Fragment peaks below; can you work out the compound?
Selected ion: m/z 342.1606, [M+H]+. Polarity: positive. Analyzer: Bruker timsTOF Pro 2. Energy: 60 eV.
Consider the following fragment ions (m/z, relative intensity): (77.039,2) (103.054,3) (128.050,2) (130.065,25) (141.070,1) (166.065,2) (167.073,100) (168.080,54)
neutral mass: 341.1528
precursor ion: C22H20N3O+
diagnostic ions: 130.065 = indolylmethyl (quinolinium)
formula: C22H19N3O
smiles: C(=O)(Cc1c[nH]c2ccccc12)NC(c1ccccc1)c1ccccn1
name: 2-(1H-indol-3-yl)-N-[phenyl(pyridin-2-yl)methyl]acetamide
